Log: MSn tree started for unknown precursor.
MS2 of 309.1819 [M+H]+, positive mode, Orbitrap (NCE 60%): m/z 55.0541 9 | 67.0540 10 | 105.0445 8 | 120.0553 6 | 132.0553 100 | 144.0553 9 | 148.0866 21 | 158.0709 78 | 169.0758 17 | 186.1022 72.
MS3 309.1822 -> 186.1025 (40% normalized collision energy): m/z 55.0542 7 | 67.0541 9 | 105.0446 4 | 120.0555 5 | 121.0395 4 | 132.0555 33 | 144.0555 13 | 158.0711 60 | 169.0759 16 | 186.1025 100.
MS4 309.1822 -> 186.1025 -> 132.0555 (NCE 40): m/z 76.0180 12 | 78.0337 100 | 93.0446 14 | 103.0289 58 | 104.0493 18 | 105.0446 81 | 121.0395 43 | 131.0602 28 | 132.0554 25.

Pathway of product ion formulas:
C17H21N6+ -(C6H9N3)-> C11H12N3+ -(C4H6)-> C7H6N3+
Chemical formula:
C17H20N6
Putative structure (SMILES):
c1nc(N(C)C2CCCN(c3ncccc3C#N)C2)ncc1C
